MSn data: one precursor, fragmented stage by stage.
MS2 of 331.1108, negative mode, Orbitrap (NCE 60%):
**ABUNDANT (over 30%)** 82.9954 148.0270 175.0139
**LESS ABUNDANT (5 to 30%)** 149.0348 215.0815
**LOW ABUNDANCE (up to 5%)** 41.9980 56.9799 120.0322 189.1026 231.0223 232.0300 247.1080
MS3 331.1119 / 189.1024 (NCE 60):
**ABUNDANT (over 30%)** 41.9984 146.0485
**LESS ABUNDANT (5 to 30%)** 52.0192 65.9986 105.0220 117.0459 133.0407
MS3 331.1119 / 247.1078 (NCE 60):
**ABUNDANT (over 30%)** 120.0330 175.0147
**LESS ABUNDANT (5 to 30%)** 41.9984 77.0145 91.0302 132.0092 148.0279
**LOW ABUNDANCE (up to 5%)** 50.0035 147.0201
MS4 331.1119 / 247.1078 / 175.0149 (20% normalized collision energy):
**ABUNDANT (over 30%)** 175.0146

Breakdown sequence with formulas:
C17H19N2O3S-, minus C6H6O2S gives C11H13N2O-
C17H19N2O3S-, minus C4H4S gives C13H15N2O3-
Determine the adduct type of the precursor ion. [M-H]-
Neutral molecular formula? C17H20N2O3S
Suggested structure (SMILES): CCCCC(=O)Nc1ccc(NC(=O)c2cccs2)cc1OC
Give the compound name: N-[3-methoxy-4-(pentanoylamino)phenyl]thiophene-2-carboxamide
